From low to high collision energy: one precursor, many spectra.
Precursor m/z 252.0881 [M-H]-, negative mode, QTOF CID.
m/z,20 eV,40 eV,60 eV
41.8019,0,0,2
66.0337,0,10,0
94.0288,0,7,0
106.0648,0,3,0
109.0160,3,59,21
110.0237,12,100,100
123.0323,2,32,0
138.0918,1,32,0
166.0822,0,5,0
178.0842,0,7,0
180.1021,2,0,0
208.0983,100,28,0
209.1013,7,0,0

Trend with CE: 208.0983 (C11H14NO3-) dominant early, 110.0237 (C5H4NO2-) dominant late.
{"formula": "C12H15NO5", "smiles": "c1(C(=O)NCC2CCCOC2)ccc(C(=O)O)o1"}
